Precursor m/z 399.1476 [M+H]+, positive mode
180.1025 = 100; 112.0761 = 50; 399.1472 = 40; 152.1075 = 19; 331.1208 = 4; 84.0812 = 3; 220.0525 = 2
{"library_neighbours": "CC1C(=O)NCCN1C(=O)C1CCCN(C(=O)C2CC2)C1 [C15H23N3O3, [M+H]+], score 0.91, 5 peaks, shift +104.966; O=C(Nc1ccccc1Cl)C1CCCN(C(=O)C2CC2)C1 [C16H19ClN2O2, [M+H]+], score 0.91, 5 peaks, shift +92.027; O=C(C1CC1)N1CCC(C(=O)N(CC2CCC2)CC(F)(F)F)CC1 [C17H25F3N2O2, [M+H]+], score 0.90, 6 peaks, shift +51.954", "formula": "C22H23ClN2O3", "fragments": "331.1208 C18H20ClN2O2+, 180.1025 C10H14NO2+, 152.1075 C9H14NO+, 112.0761 C6H10NO+", "diagnostic_ions": "84.0812 = tetrahydropyridinium (piperidine type)", "name": "N-[2-(2-chlorophenoxy)phenyl]-1-cyclopropanecarbonylpiperidine-4-carboxamide", "smiles": "O=C(Nc1ccccc1Oc1ccccc1Cl)C1CCN(C(=O)C2CC2)CC1", "instrument": "Bruker timsTOF Pro 2", "collision_energy": "20 eV", "ccs": "191.8"}
